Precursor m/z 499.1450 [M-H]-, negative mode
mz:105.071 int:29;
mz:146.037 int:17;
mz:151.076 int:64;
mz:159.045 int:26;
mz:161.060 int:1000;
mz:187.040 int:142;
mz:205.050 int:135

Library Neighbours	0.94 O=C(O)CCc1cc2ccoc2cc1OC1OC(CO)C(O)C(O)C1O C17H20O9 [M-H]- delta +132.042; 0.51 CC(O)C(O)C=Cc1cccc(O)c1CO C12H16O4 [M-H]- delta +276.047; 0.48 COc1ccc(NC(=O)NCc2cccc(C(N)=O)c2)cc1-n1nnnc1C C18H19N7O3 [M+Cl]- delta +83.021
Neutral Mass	500.1530
Formula	C22H28O13
Groups	carboxylic acid; alcohol; glycoside; benzene ring; furan
Smiles	O=C(O)CCc1cc2ccoc2cc1OC1OC(COC2OCC(O)(CO)C2O)C(O)C(O)C1O
Instrument	Orbitrap ID-X
Collision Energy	60% (normalized)
